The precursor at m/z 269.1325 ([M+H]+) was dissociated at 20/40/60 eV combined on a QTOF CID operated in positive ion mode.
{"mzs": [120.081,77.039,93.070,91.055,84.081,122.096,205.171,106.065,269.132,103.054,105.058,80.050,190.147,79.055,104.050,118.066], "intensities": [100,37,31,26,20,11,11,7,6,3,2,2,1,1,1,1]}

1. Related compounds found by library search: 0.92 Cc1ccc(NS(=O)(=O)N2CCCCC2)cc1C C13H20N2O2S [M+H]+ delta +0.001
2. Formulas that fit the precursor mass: C13H20N2O2S (+2.5 ppm), C8H15F3N6O (-2.7 ppm), C10H19ClF2N4 (-5.2 ppm); 18 CHNOPSFCl formulas within 10 ppm
3. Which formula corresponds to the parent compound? C13H20N2O2S
4. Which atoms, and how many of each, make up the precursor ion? C13H21N2O2S+
5. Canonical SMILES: c1c(C)cc(NS(=O)(=O)N2CCCCC2)cc1C
